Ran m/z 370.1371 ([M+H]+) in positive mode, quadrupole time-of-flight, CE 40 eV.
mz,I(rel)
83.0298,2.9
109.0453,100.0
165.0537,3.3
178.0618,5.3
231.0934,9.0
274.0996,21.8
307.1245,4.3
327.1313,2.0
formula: C20H17F2N3O2
smiles: CN1C(=O)NC(c2ccc(F)cc2)C2=C1CN(Cc1ccc(F)cc1)C2=O
